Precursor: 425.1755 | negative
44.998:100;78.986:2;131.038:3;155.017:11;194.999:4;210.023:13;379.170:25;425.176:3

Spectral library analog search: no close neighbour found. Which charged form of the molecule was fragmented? [M+HCOO]-. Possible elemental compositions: C19H34ClFS2 (-0.4 ppm), C19H28N2O4S (+0.8 ppm), C22H24F4O (+2.5 ppm), C12H25FN8O3S (+4.9 ppm); 40 CHNOPSFCl formulas within 5 ppm. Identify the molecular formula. C19H28N2O4S. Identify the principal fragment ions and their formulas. 379.170 C19H27N2O4S-; 210.023 C9H8NO3S-; 194.999 C8H5NO3S-; 155.017 C7H7O2S-. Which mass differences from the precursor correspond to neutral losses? CH2O2 (formic acid from the adduct) to 379.170. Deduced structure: CS(=O)(=O)c1ccc(CNC(=O)N2CCC(C3CCOCC3)CC2)cc1. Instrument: Orbitrap ID-X, MSn scans merged into one pseudo-MS2. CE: NCE 15/20/40/60 merged.
